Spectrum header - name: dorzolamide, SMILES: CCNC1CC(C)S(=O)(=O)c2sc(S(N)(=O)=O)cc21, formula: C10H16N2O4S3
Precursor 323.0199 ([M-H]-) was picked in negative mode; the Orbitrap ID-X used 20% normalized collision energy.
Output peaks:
**intense (30-100%)** 323.0187 [C10H15N2O4S3-]
**moderate (5-30%)** 77.9651 [NO2S-]
**faint (0-5%)** 195.0953
